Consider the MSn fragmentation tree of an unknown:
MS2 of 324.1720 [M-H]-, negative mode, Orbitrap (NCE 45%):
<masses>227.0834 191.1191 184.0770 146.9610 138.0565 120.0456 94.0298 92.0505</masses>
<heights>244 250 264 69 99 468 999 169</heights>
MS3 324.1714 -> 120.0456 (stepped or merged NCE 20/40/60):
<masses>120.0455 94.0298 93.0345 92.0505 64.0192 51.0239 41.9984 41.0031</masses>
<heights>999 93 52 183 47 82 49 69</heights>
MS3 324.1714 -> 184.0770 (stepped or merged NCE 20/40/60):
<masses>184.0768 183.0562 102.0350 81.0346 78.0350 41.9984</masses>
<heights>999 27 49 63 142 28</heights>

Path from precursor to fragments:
C19H22N3O2- -(C12H16N2O)-> C7H6NO-
Which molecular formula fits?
C19H23N3O2
Write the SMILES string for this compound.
O=C(NCc1ccccc1)c1ccc(=O)n(CCN2CCCC2)c1
Known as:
N-BENZYL-6-OXO-1-[2-(PYRROLIDIN-1-YL)ETHYL]-1,6-DIHYDROPYRIDINE-3-CARBOXAMIDE
